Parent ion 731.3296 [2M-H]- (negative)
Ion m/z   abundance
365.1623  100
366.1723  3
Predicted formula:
C20H22N4O3
What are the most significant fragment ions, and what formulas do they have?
365.1623 C20H21N4O3-
Unsaturation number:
12
Instrument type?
Bruker timsTOF Pro 2
Energy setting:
20/40/60 eV combined
CCS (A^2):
269.2
